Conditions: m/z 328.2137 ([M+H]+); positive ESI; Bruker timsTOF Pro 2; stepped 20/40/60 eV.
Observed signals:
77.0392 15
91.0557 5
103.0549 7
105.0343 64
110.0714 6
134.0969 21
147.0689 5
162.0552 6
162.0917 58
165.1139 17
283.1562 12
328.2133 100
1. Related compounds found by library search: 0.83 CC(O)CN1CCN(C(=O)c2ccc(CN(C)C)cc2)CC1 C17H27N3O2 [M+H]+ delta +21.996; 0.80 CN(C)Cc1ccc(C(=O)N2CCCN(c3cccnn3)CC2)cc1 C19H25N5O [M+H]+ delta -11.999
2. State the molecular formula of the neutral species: C18H25N5O
3. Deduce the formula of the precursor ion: C18H26N5O+
4. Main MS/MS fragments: 162.0917 C10H12NO+, 134.0969 C9H12N+, 105.0343 C7H5O+
5. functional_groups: amide, tertiary amine, benzene ring, piperazine, imidazole
6. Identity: dimethyl({4-[4-(1-methyl-1H-imidazol-2-yl)piperazine-1-carbonyl]phenyl}methyl)amine
7. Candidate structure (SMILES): N(C)(C)Cc1ccc(C(=O)N2CCN(c3nccn3C)CC2)cc1
